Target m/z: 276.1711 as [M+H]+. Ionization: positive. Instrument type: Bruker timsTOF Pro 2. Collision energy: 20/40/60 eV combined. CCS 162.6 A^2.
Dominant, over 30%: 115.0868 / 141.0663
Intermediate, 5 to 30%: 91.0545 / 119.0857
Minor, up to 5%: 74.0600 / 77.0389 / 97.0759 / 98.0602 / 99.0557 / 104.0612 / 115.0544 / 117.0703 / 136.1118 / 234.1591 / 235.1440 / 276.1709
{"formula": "C15H21N3O2", "groups": "amide, urea, benzene ring", "smiles": "CC(=O)NC1CN(C(=O)NCCc2ccc(C)cc2)C1", "name": "3-acetamido-N-[2-(4-methylphenyl)ethyl]azetidine-1-carboxamide"}
